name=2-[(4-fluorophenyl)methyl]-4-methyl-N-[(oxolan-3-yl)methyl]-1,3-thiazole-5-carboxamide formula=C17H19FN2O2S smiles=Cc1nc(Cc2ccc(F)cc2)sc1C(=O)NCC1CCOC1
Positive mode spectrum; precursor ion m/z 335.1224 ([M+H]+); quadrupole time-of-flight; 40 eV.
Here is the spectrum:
70.9953/2 83.0494/19 85.0108/3 109.0452/14 112.0222/100 126.0380/4 136.0563/2 140.0173/8 153.0175/4 162.0721/3 169.0437/4 206.0444/18 208.0598/38 234.0392/58 263.0660/9 335.1238/44
